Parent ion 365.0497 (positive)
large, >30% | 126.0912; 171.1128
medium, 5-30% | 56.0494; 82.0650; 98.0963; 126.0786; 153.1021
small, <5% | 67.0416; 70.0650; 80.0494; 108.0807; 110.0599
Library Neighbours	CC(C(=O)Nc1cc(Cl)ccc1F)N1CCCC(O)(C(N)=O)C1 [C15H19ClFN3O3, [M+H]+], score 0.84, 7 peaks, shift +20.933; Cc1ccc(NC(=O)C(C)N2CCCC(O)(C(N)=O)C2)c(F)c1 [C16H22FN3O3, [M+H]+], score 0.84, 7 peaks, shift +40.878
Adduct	[M+H]+
Candidate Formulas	C12H16F4O4S2 (-0.5 ppm), C17H11ClF2N2O3 (-0.6 ppm), C10H10F6N4O2S (-1.2 ppm), C14H18Cl2N2O3S (+2.5 ppm), C9H18ClFN4O4S2 (-4.9 ppm); 86 CHNOPSFCl formulas within 5 ppm
Formula	C14H18Cl2N2O3S
Precursor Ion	C14H19Cl2N2O3S+
Groups	amide; alcohol; tertiary amine; benzene ring; piperidine; aryl chloride
Smiles	NC(=O)C1(O)CCCN(CC[S+]([O-])c2cc(Cl)ccc2Cl)C1
Instrument	Orbitrap ID-X, MSn scans merged into one pseudo-MS2
Collision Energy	stepped or merged NCE 20/30/40/60
